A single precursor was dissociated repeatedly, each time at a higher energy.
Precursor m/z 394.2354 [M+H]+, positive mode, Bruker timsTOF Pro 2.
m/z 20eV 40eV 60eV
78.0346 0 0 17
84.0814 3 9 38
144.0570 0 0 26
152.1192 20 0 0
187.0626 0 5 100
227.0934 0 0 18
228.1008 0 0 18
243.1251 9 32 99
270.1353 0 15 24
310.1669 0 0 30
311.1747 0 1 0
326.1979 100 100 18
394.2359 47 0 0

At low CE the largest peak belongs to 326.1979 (C18H24N5O+); by high CE, 187.0626 (C9H7N4O+) is largest.
1. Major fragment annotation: 326.1979 C18H24N5O+; 310.1669 C17H20N5O+; 270.1353 C14H16N5O+; 243.1251 C13H15N4O+; 227.0934 C12H11N4O+; 187.0626 C9H7N4O+; 152.1192 C8H14N3+; 144.0570 C8H6N3+
2. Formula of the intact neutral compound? C21H27N7O
3. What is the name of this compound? N-[3-tert-butyl-1-(pyridin-2-yl)-1H-pyrazol-5-yl]-2-[(1H-imidazol-1-yl)methyl]pyrrolidine-1-carboxamide
4. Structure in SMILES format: C(=O)(Nc1cc(C(C)(C)C)nn1-c1ccccn1)N1CCCC1Cn1ccnc1
